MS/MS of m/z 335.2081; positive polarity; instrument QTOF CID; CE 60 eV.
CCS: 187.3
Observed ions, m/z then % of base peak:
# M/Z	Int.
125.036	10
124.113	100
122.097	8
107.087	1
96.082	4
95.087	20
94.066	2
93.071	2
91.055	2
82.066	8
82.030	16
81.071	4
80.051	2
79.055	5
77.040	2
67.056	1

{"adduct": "[M+H]+", "formula": "C17H26N4O3", "smiles": "CC(C)n1cc(CNC(=O)C23CCCCC2NCC3)c(=O)[nH]c1=O"}
